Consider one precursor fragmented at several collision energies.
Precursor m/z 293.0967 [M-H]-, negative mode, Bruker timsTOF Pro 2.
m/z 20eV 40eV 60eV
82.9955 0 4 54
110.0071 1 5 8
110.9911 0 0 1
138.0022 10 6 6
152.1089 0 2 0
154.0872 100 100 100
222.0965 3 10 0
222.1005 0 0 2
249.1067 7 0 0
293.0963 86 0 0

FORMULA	C14H18N2O3S
SMILES	O=C(O)C1C2CCCC2CN1C(=O)CCc1cscn1
